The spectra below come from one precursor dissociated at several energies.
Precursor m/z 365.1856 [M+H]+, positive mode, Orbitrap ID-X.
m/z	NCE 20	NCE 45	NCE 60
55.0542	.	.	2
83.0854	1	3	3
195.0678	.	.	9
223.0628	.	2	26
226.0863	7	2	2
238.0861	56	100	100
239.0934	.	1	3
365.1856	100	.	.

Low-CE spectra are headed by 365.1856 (C22H25N2O3+); high-CE spectra are headed by 238.0861 (C15H12NO2+).
Which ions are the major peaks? 238.0861 C15H12NO2+, 223.0628 C14H9NO2+. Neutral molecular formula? C22H24N2O3. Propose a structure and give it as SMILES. COc1ccc2oc(-c3ccc(CNC(=O)C4CCCCC4)cc3)nc2c1. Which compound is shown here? N-[4-(5-methoxy-1,3-benzoxazol-2-yl)benzyl]cyclohexanecarboxamide.
